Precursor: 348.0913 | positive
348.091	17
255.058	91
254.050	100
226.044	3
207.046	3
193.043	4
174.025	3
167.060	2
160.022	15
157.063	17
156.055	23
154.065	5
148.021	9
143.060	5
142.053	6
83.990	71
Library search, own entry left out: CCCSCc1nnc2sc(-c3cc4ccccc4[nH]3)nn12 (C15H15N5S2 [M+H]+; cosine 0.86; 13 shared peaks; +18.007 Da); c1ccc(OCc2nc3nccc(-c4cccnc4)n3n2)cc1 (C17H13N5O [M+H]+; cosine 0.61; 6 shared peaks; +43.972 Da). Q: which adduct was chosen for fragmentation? [M+H]+. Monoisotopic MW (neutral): 347.0841. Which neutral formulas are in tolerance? C18H13N5OS (-0.2 ppm), C12H12F3N5O4 (-0.3 ppm), C18H19ClNO2P (-0.5 ppm), C16H15FN3O3P (+1.5 ppm); 39 CHNOPSFCl formulas within 5 ppm. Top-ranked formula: C18H13N5OS. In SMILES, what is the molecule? n1nc2sc(-c3cc4ccccc4[nH]3)nn2c1COc1ccccc1. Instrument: Orbitrap ID-X. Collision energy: 30% (normalized).
